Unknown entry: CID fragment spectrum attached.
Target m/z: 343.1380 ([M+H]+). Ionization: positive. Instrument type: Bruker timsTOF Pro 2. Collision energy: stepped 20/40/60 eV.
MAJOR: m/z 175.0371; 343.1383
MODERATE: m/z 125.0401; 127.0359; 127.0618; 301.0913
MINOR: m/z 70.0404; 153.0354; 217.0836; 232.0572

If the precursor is [M+H]+, then M = 343.1380 - 1.0073 = 342.1307 Da.
69 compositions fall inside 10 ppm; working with C15H17F3N4O2 (+1.1 ppm; RDBE 8).
Fragment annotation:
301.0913 C12H12F3N4O2+, loss of propene (C3H6)
175.0371 C8H6F3O+, loss of C7H12N4O
127.0618 C4H7N4O+, loss of C11H11F3O
127.0359 C7H5F2+, loss of C8H13FN4O2
Bond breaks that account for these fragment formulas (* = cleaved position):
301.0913 *Oc1ccc(CNC(=O)Cn2cncn2)c(C(F)(F)F)c1
175.0371 *Cc1ccc(O*)cc1C(F)(F)F
127.0618 *NC(=O)Cn1cncn1
It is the C15H17F3N4O2 compound drawn as CC(C)Oc1ccc(CNC(=O)Cn2cncn2)c(C(F)(F)F)c1.
